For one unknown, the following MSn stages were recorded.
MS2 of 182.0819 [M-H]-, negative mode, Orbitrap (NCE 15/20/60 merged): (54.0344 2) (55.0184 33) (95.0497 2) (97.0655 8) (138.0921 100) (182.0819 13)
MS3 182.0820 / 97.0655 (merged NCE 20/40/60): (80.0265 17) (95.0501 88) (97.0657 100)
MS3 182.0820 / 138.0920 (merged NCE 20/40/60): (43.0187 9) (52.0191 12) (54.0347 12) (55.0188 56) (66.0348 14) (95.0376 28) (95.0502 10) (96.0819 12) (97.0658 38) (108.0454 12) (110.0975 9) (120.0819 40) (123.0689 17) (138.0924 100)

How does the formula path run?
C9H12NO3-, minus CO2 gives C8H12NO-
From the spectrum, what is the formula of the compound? C9H13NO3
What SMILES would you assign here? Cc1nc(CC(C)C)oc1C(=O)O
